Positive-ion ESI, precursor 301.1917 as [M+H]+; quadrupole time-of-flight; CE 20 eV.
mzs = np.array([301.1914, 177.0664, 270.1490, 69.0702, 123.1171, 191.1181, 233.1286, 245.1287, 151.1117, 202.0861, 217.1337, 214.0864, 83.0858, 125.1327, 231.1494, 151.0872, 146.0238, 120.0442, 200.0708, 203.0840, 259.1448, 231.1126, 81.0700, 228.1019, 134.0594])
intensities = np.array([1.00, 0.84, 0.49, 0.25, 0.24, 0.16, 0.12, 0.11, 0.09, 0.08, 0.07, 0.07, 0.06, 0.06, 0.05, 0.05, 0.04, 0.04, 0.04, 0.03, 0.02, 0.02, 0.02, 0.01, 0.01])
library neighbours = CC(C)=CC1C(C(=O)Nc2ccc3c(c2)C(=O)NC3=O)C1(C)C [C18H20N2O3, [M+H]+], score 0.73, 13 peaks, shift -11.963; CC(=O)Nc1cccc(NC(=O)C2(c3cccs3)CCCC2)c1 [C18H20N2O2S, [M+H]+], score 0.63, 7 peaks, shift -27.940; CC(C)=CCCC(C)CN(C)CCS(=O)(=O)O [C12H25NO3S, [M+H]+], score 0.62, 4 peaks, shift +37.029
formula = C18H24N2O2
fragments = 270.1490 C17H20NO2+, 191.1181 C11H15N2O+, 177.0664 C9H9N2O2+, 123.1171 C9H15+, 69.0702 C5H9+
diagnostic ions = 69.0702 = prenyl cation
smiles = CNC(=O)c1cccc(NC(=O)C2C(C=C(C)C)C2(C)C)c1
